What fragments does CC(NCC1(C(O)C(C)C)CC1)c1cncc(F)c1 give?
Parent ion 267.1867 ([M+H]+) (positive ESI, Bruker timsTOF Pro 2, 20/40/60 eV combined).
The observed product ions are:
-----
[124.0565,100] (C7H7FN+)
[249.1770,31] (C15H22FN2+)
[126.1286,18] (C8H16N+)
[109.1022,17] (C8H13+)
[96.0258,15] (C5H3FN+)
[179.0986,15] (C10H12FN2+)
[98.0413,10] (C5H5FN+)
[141.0831,7] (C7H10FN2+)
[153.0829,6] (C8H10FN2+)
[77.0397,6]
[97.0456,5]
[267.1870,5] (C15H24FN2O+)
[81.0712,4] (C6H9+)
[104.0504,3]
[126.0722,3] (C7H9FN+)
[76.0195,3]
-----
CCS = 164.3
